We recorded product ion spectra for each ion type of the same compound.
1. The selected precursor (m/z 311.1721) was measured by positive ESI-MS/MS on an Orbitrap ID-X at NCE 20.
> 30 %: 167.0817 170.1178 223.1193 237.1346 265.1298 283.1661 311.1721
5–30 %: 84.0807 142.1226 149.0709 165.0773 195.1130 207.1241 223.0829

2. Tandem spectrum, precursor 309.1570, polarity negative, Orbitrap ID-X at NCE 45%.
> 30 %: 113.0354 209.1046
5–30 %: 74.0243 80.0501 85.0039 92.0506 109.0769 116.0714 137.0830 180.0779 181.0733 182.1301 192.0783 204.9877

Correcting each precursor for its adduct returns 310.1648 from 311.1721 as [M+H]+; 310.1643 from 309.1570 as [M-H]-.
1. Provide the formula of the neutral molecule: C14H22N4O4
2. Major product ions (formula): from the [M-H]- precursor, 209.1046 C9H13N4O2-; 180.0779 C8H10N3O2-; 116.0714 C5H10NO2-; 80.0501 C5H6N-; 74.0243 C2H4NO2-
3. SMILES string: CCCOCC(=O)N1CCCC1c1n[nH]nc1C(=O)OCC
